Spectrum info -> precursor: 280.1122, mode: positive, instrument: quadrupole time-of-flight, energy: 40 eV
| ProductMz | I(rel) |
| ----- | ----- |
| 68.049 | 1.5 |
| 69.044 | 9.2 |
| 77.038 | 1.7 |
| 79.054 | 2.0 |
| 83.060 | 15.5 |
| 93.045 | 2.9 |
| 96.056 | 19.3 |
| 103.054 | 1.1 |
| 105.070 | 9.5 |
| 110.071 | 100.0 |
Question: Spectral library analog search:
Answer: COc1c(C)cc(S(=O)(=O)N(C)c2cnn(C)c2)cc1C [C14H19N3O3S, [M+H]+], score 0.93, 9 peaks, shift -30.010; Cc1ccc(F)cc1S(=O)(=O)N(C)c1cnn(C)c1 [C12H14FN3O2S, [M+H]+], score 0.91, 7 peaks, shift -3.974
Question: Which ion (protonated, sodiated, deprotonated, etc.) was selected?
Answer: [M+H]+
Question: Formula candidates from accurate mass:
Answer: C13H17N3O2S (+2.8 ppm), C12H22ClNO2S (-3.8 ppm), C10H15F2N3O4 (+6.7 ppm); 24 CHNOPSFCl formulas within 10 ppm
Question: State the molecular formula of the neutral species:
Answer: C13H17N3O2S
Question: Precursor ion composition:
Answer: C13H18N3O2S+
Question: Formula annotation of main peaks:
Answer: 110.071 C5H8N3+; 105.070 C8H9+; 96.056 C4H6N3+; 83.060 C4H7N2+; 69.044 C3H5N2+
Question: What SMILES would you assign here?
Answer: Cc1ccc(S(=O)(=O)N(C)c2cnn(C)c2)cc1C
